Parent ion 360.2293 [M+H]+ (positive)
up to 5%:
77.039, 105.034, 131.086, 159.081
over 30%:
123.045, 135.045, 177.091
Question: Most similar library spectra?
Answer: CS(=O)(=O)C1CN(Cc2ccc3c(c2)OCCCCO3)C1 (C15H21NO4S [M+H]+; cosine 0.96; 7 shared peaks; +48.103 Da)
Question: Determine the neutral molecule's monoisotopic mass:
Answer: 359.2209
Question: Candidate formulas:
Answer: C10H30FN9O2S (-1.9 ppm), C19H34ClNO3 (-1.9 ppm), C20H29N3O3 (+3.2 ppm), C18H31F2N3S (+3.8 ppm), C20H29F4N (-4.4 ppm); 27 CHNOPSFCl formulas within 10 ppm
Question: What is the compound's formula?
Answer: C20H29N3O3
Question: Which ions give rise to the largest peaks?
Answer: 177.091 C11H13O2+, 135.045 C8H7O2+, 123.045 C7H7O2+
Question: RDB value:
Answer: 8
Question: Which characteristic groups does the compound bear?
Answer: tertiary amine, urea, benzene ring, piperidine
Question: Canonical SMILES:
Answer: CC(C)N1C(=O)NC2CN(Cc3ccc4c(c3)OCCCCO4)CCC21
Question: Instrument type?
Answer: Bruker timsTOF Pro 2
Question: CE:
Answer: 40 eV
